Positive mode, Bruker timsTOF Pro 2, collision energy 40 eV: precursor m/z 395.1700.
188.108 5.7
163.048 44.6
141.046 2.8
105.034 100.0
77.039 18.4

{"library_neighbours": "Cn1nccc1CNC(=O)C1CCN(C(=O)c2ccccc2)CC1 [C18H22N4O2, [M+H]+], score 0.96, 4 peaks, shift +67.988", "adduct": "[M+H]+", "formula": "C19H21F3N4O2", "fragments": "163.048 C6H6F3N2+", "smiles": "C1CN(C(=O)c2ccccc2)CCC1C(=O)NCc1cn(C)nc1C(F)(F)F"}
